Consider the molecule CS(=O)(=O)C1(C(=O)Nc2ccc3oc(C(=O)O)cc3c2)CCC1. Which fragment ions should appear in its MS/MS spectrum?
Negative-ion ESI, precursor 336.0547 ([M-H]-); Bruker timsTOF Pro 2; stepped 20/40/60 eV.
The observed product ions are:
63.962[3.2]
78.986[22.1]
118.009[2.0]
133.033[19.9]
158.025[88.4]
169.067[15.2]
184.041[10.3]
202.015[20.1]
212.072[18.3]
256.062[2.4]
292.065[56.3]
336.055[100.0]
CCS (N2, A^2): 178.7
